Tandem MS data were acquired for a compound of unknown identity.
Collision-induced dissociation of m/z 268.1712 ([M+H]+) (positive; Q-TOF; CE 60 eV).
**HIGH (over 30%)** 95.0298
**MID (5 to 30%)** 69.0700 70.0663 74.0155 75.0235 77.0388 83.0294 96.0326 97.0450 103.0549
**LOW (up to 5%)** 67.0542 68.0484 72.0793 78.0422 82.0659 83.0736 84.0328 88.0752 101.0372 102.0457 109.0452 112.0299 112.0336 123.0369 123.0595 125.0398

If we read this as [M+H]+, the neutral should be 268.1712 - 1.0073 = 267.1639 Da.
At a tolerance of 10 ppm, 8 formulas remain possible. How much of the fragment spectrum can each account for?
C15H22FNO2 +1.7 ppm, 93%
C12H23F2NO3 -2.5 ppm, 57%
C18H21NO +6.0 ppm, 43%
C8H19F2N7O +7.5 ppm, 66%
Record: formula C15H22FNO2; mass accuracy +1.7 ppm; RDBE 5; chosen by fragment support.
Major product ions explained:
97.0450 C6H6F+, loss of C9H17NO2
95.0298 C6H4F+, loss of C9H19NO2
77.0388 C6H5+, loss of C9H18FNO2; phenyl
75.0235 C6H3+, loss of C9H20FNO2
74.0155 C6H2+, loss of C9H21FNO2
70.0663 C4H8N+, loss of C11H15FO2
69.0700 C5H9+, loss of C10H14FNO2
The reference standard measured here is 1-[(1-cyclopropylethyl)(methyl)amino]-3-(4-fluorophenoxy)propan-2-ol, C15H22FNO2, Fc1ccc(OCC(O)CN(C)C(C)C2CC2)cc1.
